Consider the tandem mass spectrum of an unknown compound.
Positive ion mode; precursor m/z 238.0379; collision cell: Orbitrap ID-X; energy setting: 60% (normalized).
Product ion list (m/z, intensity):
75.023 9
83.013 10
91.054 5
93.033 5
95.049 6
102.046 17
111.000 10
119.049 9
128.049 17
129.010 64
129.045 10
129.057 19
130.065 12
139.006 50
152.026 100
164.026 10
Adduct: [M+H]+
Fragments: 111.000 C6H4Cl+, 75.023 C6H3+
Formula: C10H8ClN3O2
Rdbe: 8
Groups: carboxylic acid; benzene ring; aryl chloride
Smiles: Cc1c(C(=O)O)nnn1-c1cccc(Cl)c1
